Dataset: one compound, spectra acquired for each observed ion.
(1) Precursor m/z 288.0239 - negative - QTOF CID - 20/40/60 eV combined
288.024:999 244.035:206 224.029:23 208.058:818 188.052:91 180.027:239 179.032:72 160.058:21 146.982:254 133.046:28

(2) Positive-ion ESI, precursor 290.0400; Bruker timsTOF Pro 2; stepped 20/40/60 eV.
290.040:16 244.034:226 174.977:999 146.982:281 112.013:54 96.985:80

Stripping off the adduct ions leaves 289.0312 from 288.0239 as [M-H]-, 289.0327 from 290.0400 as [M+H]+.
formula	C12H10ClF2NO3
fragments	from the [M-H]- precursor, 244.035 C11H9ClF2NO-, 208.058 C11H8F2NO-, 188.052 C11H7FNO-, 180.027 C9H4F2NO-, 146.982 C6H2ClF2-
smiles	O=C(O)C1CCCN1C(=O)c1cc(F)c(F)cc1Cl
